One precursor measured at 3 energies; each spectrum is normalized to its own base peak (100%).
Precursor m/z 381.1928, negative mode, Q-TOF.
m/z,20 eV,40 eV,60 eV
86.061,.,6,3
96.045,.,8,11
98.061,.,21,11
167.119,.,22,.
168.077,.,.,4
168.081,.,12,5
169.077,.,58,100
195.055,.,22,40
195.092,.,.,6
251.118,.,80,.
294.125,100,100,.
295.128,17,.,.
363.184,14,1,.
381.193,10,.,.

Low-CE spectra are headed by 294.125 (C17H16N3O2-); high-CE spectra are headed by 169.077 (C11H9N2-).
Adduct	[M-H]-
Fragments	363.184 C21H23N4O2-, 294.125 C17H16N3O2-, 251.118 C16H15N2O-, 195.055 C12H7N2O-, 169.077 C11H9N2-, 167.119 C9H15N2O-, 98.061 C5H8NO-, 96.045 C5H6NO-
Formula	C21H26N4O3
Smiles	CN(C)C(=O)CC1(O)CCCN(C(=O)Nc2ccnc(-c3ccccc3)c2)C1
